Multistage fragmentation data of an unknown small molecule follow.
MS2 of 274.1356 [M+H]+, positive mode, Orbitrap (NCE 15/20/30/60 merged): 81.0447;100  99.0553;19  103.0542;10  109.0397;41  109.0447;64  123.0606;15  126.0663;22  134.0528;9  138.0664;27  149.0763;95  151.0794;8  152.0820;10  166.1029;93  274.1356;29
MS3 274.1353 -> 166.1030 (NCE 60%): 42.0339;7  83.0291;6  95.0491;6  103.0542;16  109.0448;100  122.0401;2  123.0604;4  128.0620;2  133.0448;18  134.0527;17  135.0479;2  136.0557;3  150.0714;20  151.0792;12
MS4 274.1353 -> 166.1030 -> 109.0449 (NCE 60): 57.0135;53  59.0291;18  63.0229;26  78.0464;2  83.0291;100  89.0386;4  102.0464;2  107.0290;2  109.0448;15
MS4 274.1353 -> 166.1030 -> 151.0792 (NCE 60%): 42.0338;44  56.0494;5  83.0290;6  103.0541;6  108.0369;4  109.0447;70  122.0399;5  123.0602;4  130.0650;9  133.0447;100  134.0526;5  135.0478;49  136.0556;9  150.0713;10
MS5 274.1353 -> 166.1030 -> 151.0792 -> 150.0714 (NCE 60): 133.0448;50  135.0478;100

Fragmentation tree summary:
C15H17FN3O+ -(C5H4N2O)-> C10H13FN+ -(C3H7N)-> C7H6F+
C15H17FN3O+ -(C5H4N2O)-> C10H13FN+ -(CH3)-> C9H10FN+ -(H)-> C9H9FN+
Formula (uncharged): C15H16FN3O
What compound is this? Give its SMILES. Fc1ccc(C2(C)CC2NC(=O)Cc2ccn[nH]2)cc1
